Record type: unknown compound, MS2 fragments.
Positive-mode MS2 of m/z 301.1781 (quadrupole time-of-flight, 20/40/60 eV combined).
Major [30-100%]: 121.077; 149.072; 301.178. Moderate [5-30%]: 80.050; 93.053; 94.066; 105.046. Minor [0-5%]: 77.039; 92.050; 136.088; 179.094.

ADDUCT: [M+H]+
FORMULA: C15H20N6O
SMILES: Cc1nnc(CNC(=O)c2cnn(C)c2C2CC2)n1C1CC1
NAME: 5-cyclopropyl-N-[(4-cyclopropyl-5-methyl-4H-1,2,4-triazol-3-yl)methyl]-1-methyl-1H-pyrazole-4-carboxamide
